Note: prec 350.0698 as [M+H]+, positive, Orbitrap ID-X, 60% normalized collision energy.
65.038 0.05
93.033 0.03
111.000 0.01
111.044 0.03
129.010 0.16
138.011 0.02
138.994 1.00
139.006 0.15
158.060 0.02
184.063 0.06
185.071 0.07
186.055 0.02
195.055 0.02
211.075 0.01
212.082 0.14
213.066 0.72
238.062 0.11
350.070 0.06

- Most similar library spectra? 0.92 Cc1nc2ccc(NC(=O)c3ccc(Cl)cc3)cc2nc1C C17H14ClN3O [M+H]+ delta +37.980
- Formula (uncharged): C19H12ClN3O2
- SMILES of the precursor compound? O=C(Nc1cncc(-c2nc3ccccc3o2)c1)c1cccc(Cl)c1
